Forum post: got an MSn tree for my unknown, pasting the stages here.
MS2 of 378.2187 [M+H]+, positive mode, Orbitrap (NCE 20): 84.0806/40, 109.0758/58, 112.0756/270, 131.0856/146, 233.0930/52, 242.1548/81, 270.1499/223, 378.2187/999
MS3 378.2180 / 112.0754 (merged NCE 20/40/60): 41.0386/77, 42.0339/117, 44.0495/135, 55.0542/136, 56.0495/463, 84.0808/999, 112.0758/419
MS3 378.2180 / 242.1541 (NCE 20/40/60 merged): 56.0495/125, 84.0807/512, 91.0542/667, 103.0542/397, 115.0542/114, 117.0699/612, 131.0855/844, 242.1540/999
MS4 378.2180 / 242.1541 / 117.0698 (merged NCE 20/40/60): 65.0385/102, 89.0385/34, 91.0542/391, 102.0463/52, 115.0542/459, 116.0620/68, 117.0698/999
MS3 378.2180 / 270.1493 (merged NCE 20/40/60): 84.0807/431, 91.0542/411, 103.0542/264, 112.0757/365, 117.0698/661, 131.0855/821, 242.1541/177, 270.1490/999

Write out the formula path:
C23H28N3O2+, minus C17H18N2O gives C6H10NO+
C23H28N3O2+, minus C7H8N2O gives C16H20NO+, minus C7H11NO gives C9H9+
C23H28N3O2+, minus C6H8N2 gives C17H20NO2+
FORMULA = C23H27N3O2
SMILES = Cc1ccc(NC(=O)C2CCCN(C(=O)C3(c4ccccc4)CCC3)C2)nc1
